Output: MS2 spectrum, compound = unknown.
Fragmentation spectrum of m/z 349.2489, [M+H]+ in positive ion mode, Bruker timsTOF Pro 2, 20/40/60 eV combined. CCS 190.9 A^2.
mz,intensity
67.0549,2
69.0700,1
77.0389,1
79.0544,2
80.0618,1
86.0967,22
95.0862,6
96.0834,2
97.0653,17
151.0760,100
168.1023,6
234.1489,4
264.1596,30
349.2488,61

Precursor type [M+H]+; M(neutral) = 349.2489 - 1.0073 = 348.2416 Da.
Within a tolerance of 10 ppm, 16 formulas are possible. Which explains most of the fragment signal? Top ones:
C20H32N2O3 +0.9 ppm, 99%
C13H32N8OS -1.0 ppm, 98%
C15H33ClN6O +3.4 ppm, 97%
Note: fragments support C20H32N2O3 best. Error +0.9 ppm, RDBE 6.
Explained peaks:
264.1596 C15H22NO3+, loss of piperidine (C5H11N)
234.1489 C14H20NO2+, loss of C6H13NO
168.1023 C9H14NO2+, loss of C11H19NO
151.0760 C9H11O2+, loss of C11H22N2O
97.0653 C6H9O+, loss of C14H24N2O2
95.0862 C7H11+, loss of C13H22N2O3
86.0967 C5H12N+, loss of C15H21NO3
Rough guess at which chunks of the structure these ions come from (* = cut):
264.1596 *C1(CNC(=O)c2cc(CC)c(CC)o2)CCOCC1
168.1023 *NC(=O)c1cc(CC)c(CC)o1
151.0760 *C(=O)c1cc(CC)c(CC)o1
97.0653 *CC1(*)CCOCC1
Annotation: CCc1cc(C(=O)NCC2(N3CCCCC3)CCOCC2)oc1CC, C20H32N2O3
